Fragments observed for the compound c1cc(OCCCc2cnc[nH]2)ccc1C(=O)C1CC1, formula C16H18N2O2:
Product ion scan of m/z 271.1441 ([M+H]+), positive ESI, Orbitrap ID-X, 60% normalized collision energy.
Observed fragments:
# +++ [over 30%]
81.045 [C4H5N2+],109.076 [C6H9N2+]
# ++ [5 to 30%]
82.052 [C4H6N2+],82.065,121.028 [C7H5O2+]
# + [up to 5%]
54.034,55.054,67.042
